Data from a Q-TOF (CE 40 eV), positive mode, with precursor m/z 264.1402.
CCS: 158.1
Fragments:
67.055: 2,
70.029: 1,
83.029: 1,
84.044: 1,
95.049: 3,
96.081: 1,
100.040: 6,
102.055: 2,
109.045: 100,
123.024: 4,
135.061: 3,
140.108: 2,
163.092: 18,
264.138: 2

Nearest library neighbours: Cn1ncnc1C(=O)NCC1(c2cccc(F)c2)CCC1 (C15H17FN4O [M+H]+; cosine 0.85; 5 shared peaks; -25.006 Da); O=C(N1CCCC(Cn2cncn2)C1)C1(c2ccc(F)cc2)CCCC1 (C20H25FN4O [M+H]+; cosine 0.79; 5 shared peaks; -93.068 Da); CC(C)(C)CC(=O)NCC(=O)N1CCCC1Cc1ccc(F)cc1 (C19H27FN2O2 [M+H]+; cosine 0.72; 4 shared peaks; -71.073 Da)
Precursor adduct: [M+H]+
neutral_monoisotopic_mass: 263.1322
Formula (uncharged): C15H18FNO2
Fragment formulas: 163.092 C11H12F+; 109.045 C7H6F+; 100.040 C4H6NO2+; 95.049 C6H7O+
Neutral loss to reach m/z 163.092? C4H7NO2
Unsaturation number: 7
Groups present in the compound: amide; alcohol; benzene ring; aryl fluoride
Tentative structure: O=C(N1CC(O)C1)C1(c2ccc(F)cc2)CCCC1
